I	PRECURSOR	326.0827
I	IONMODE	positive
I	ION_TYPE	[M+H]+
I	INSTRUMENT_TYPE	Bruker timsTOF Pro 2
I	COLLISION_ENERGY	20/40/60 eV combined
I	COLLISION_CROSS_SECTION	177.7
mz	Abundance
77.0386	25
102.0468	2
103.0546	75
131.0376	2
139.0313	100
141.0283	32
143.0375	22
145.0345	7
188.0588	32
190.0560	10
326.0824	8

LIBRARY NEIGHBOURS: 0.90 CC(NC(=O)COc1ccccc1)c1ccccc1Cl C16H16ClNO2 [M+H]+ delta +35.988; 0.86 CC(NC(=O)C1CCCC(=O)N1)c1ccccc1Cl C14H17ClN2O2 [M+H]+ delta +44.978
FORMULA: C15H17Cl2N3O
FRAGMENTS: 188.0588 C7H11ClN3O+; 143.0375 C6H8ClN2+; 139.0313 C8H8Cl+; 103.0546 C8H7+; 77.0386 C6H5+
DIAGNOSTIC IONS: 77.0386 = phenyl
NAME: 2-(4-chloro-3,5-dimethyl-1H-pyrazol-1-yl)-N-[1-(2-chlorophenyl)ethyl]acetamide
SMILES: n1(CC(=O)NC(C)c2ccccc2Cl)nc(C)c(Cl)c1C
